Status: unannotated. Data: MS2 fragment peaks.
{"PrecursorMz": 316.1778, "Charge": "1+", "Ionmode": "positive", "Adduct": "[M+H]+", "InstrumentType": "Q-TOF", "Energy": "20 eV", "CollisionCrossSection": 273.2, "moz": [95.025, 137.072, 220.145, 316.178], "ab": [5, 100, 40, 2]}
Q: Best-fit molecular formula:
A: C16H21N5O2
Q: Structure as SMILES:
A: CC(C)n1cc(C(=O)N2CCC(Oc3cnccn3)CC2)cn1
Q: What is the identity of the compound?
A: 2-({1-[1-(propan-2-yl)-1H-pyrazole-4-carbonyl]piperidin-4-yl}oxy)pyrazine
